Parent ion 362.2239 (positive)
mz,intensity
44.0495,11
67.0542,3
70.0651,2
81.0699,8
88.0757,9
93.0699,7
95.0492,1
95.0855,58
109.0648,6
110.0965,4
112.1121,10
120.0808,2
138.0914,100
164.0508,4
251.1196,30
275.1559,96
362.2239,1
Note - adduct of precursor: [M+H]+. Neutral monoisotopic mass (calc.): 361.2166. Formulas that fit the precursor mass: C20H28FN3O2 (+0.2 ppm), C13H28FN9S (-1.7 ppm), C17H32ClF4N (+1.9 ppm), C15H31F4N3S (-2.4 ppm); 17 CHNOPSFCl formulas within 5 ppm. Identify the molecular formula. C20H28FN3O2. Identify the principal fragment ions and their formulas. 275.1559 C16H20FN2O+, 251.1196 C13H16FN2O2+, 138.0914 C8H12NO+, 112.1121 C7H14N+, 95.0855 C7H11+, 88.0757 C4H10NO+, 81.0699 C6H9+, 44.0495 C2H6N+. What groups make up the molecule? tertiary amine; urea; benzene ring; morpholine; pyrrolidine; aryl fluoride. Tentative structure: C1(C2CCN(C(=O)NCC(c3ccccc3F)N3CCOCC3)C2)CC1. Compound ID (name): 3-cyclopropyl-N-[2-(2-fluorophenyl)-2-(morpholin-4-yl)ethyl]pyrrolidine-1-carboxamide. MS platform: Orbitrap ID-X. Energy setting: NCE 30%.
